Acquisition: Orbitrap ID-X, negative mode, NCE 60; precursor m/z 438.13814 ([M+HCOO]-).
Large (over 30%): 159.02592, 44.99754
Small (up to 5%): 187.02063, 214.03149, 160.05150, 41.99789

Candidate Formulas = C23H23NO3S (+0.2 ppm), C15H19N7O6 (+0.7 ppm), C11H26F2N5O4PS (-3.0 ppm), C13H30ClFN3O3PS (-4.8 ppm); 59 CHNOPSFCl formulas within 5 ppm
Formula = C23H23NO3S
Precursor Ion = C24H24NO5S-
Rdbe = 13
Name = N-[(1-hydroxy-6-methoxy-1,2,3,4-tetrahydronaphthalen-1-yl)methyl]-4-(thiophen-3-yl)benzamide
Smiles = COc1ccc2c(c1)CCCC2(O)CNC(=O)c1ccc(-c2ccsc2)cc1
